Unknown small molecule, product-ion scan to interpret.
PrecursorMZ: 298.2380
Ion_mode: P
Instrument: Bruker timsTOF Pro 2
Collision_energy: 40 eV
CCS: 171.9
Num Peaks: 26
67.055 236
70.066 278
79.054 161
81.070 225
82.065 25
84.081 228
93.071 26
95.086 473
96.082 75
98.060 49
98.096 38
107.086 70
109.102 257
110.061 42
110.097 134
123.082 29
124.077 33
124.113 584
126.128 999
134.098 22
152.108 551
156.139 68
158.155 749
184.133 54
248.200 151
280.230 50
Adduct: [M+H]+
Formula: C17H31NO3
Smiles: COCCC1CCCCN(C(=O)CC2(O)CCCCC2)C1
Name: 2-(1-hydroxycyclohexyl)-1-[3-(2-methoxyethyl)azepan-1-yl]ethan-1-one
